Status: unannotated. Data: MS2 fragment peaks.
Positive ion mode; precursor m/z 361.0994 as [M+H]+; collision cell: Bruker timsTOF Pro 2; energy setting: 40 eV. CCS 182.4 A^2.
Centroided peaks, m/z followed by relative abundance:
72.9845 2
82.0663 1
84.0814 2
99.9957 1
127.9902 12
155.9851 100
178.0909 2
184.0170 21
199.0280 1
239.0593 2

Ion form [M+H]+; neutral M computed as 361.0994 - 1.0073 = 360.0921.
Elemental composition C15H21ClN2O4S (+3.0 ppm, RDBE 6), picked from 123 formulas within 10 ppm.
Interpretation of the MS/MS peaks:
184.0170 C8H7ClNO2+, loss of C7H15NO2S
155.9851 C6H3ClNO2+, loss of C9H19NO2S
127.9902 C5H3ClNO+, loss of C10H19NO3S
Fragmentation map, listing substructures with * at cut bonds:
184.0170 *C(=O)c1cnc(OCC)c(Cl)c1
155.9851 *Oc1ncc(C(*)=O)cc1Cl
127.9902 *Oc1ncc(*)cc1Cl
The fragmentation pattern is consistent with CCOc1ncc(C(=O)N2CCC(S(=O)(=O)CC)CC2)cc1Cl, formula C15H21ClN2O4S.
